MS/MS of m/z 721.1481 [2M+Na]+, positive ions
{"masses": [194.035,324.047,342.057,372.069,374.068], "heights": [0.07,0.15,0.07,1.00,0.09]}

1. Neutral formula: C17H16FNO4S
2. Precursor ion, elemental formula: C34H32F2N2NaO8S2+
3. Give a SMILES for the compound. Cc1oc(-c2cccs2)nc1COc1c(CO)cc(F)cc1CO
4. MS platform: Bruker timsTOF Pro 2
5. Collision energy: 20/40/60 eV combined
6. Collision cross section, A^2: 242.2
